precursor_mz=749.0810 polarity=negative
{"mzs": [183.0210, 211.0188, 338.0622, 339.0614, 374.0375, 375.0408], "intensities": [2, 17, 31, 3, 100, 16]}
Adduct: [2M-H]-. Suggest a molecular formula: C17H14ClN3O3S. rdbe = 12. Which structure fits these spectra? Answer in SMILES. NS(=O)(=O)c1cccc(CNC(=O)c2cc(Cl)c3ccccc3n2)c1. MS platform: Bruker timsTOF Pro 2. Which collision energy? 20/40/60 eV combined. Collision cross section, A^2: 239.4.
